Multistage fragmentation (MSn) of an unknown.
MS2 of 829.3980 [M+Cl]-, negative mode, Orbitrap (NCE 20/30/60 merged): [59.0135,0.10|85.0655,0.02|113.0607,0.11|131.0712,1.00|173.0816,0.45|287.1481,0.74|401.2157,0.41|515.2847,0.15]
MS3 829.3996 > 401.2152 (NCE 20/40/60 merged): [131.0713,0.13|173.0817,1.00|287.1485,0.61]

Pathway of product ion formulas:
C38H66ClO17- -(C18H33ClO9)-> C20H33O8-
1. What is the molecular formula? C38H66O17
2. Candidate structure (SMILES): CCC(C)C(OC(C)=O)C(=O)OC(C(=O)OC(C(=O)OC(C(=O)OC(C(=O)OCC(O)C(O)C(O)C(O)CO)C(C)CC)C(C)CC)C(C)CC)C(C)CC
